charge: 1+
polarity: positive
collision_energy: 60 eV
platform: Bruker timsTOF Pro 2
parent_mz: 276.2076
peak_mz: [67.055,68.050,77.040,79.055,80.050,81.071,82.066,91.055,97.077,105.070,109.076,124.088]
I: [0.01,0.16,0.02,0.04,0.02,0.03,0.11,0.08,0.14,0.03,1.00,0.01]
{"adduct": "[M+H]+", "neutral_mass": "275.1998", "precursor_ion": "C16H26N3O+", "fragments": "109.076 C6H9N2+; 97.077 C5H9N2+; 91.055 C7H7+; 82.066 C5H8N+; 79.055 C6H7+; 68.050 C4H6N+", "formula": "C16H25N3O", "rdbe": "6", "groups": "amide; pyrazole", "smiles": "Cc1n[nH]c(C)c1CNC(=O)C1CC1C1CCCCC1", "name": "2-cyclohexyl-N-[(3,5-dimethyl-1H-pyrazol-4-yl)methyl]cyclopropane-1-carboxamide"}
